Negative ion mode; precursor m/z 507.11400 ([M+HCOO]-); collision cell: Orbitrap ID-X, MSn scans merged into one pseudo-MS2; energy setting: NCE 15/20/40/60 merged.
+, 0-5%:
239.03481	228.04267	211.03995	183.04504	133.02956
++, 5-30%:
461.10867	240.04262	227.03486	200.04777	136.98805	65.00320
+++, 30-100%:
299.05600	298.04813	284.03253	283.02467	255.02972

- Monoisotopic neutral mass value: 462.1162
- Formula: C22H22O11
- Losses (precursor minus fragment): CH2O2 (formic acid from the adduct) to 461.10867
- Assign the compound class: Isoflavonoids
- Biosynthetic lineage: Shikimates and Phenylpropanoids; Isoflavonoids
- Which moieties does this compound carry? phenol; alcohol; methoxy; glycoside; benzene ring
- Structure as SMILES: COc1c(OC2OC(CO)C(O)C(O)C2O)cc2occ(-c3ccc(O)cc3)c(=O)c2c1O
- Name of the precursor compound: Tectoridin
- In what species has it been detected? Iris domestica, Iris tectorum, Pueraria montana, Iris spuria and 8 more
